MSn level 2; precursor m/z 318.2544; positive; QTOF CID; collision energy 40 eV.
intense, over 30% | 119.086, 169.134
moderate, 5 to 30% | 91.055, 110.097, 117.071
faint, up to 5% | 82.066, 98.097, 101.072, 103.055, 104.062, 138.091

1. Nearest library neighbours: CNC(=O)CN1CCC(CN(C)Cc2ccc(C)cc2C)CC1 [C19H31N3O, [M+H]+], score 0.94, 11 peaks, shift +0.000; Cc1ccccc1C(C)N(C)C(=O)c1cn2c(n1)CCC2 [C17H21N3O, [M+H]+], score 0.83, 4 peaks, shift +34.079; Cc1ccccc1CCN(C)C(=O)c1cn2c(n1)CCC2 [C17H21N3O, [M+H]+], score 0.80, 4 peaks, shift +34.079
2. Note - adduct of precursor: [M+H]+
3. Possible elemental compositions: C19H31N3O (+1.3 ppm), C16H32FN3O2 (-2.3 ppm), C18H36ClNO (-4.5 ppm), C12H28FN9 (+6.2 ppm), C16H35N3OS (-9.3 ppm); 6 CHNOPSFCl formulas within 10 ppm
4. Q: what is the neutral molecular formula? C19H31N3O
5. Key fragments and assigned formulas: 169.134 C9H17N2O+, 119.086 C9H11+, 117.071 C9H9+, 110.097 C7H12N+, 91.055 C7H7+
6. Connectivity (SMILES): CNC(=O)CN1CCC(CN(C)C(C)c2cccc(C)c2)CC1
